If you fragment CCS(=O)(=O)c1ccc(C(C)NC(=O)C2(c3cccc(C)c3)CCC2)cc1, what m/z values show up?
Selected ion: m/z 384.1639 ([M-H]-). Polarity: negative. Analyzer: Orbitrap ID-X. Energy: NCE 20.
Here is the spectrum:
169.0321:50 / 220.1083:54 / 238.0537:652 / 246.1239:51 / 384.1635:999
